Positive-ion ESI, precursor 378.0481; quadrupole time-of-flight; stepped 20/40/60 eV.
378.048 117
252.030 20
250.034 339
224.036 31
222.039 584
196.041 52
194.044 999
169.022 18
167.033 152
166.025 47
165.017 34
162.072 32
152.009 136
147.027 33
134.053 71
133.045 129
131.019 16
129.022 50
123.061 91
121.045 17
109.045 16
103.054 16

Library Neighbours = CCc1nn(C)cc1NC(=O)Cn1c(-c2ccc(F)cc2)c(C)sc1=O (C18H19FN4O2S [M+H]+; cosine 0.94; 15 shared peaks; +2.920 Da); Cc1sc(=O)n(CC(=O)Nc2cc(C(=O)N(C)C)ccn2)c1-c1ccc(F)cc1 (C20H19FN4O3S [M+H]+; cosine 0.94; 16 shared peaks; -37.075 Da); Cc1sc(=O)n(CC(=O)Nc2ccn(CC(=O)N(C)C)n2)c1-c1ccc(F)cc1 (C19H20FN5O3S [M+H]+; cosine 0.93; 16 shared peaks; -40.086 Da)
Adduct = [M+H]+
Neutral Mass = 377.0401
Candidate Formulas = C17H13ClFN3O2S (+1.9 ppm), C18H5F6N3 (+5.5 ppm), C12H11ClF3N7S (-7.7 ppm); 163 CHNOPSFCl formulas within 10 ppm
Formula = C17H13ClFN3O2S
Fragments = 250.034 C12H9FNO2S+, 222.039 C11H9FNOS+, 194.044 C10H9FNS+
Smiles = c1cc(-c2c(C)sc(=O)n2CC(=O)Nc2ccc(Cl)cn2)ccc1F
